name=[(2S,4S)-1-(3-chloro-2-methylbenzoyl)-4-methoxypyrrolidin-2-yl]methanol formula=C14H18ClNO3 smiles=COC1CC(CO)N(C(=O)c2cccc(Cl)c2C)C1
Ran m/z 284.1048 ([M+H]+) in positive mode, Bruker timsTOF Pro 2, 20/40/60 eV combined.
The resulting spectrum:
mass = np.array([82.066, 89.040, 99.001, 114.092, 125.016, 153.011, 266.096, 284.106])
intensity = np.array([0.025, 0.142, 0.077, 0.177, 0.736, 1.000, 0.054, 0.190])
ion = ["C5H8N+", "C7H5+", "", "C6H12NO+", "C7H6Cl+", "C8H6ClO+", "C14H17ClNO2+", "C14H19ClNO3+"]
